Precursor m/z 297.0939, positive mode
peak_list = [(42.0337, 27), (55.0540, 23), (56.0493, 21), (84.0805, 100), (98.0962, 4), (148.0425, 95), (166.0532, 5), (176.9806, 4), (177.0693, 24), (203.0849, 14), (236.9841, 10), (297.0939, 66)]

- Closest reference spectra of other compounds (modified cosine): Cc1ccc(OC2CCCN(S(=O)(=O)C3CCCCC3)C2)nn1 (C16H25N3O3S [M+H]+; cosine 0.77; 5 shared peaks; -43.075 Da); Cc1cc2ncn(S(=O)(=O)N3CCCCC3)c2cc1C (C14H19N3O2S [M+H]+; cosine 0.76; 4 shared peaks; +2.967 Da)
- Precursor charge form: [M+H]+
- What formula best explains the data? C10H20N2O4S2
- Determine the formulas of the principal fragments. 148.0425 C5H10NO2S+; 84.0805 C5H10N+; 42.0337 C2H4N+
- Any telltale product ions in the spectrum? 84.0805 = tetrahydropyridinium (piperidine type)
- Molecular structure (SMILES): CCS(=O)(=O)C1CN(S(=O)(=O)N2CCCCC2)C1
- Compound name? 1-{[3-(ethanesulfonyl)azetidin-1-yl]sulfonyl}piperidine
- Which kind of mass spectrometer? Orbitrap ID-X
- Which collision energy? merged NCE 20/30/60
